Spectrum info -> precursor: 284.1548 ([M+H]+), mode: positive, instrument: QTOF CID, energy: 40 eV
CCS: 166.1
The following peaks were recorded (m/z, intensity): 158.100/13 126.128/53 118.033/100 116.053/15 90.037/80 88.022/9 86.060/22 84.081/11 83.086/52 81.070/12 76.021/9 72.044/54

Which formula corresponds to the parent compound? C12H21N5OS. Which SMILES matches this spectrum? CCN(C(=O)CSc1nnnn1C)C1CCCCC1.
